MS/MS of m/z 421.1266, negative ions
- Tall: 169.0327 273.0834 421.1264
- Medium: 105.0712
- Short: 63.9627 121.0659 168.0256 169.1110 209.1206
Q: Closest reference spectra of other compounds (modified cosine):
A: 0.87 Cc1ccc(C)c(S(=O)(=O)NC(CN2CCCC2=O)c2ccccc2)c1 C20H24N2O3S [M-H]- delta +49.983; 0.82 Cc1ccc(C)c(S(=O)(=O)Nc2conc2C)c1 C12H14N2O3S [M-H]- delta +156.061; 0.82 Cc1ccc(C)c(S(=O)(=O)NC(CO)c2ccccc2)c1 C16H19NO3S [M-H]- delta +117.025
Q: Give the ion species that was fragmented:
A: [M-H]-
Q: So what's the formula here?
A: C20H26N2O4S2
Q: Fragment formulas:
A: 273.0834 C15H15NO2S-, 169.0327 C8H9O2S-, 105.0712 C8H9-
Q: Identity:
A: 2,4-dimethyl-N-[2-methyl-5-(piperidine-1-sulfonyl)phenyl]benzene-1-sulfonamide
Q: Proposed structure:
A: Cc1ccc(S(=O)(=O)Nc2cc(S(=O)(=O)N3CCCCC3)ccc2C)c(C)c1
Q: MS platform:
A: Bruker timsTOF Pro 2
Q: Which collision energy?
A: 40 eV
Q: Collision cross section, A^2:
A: 195.1
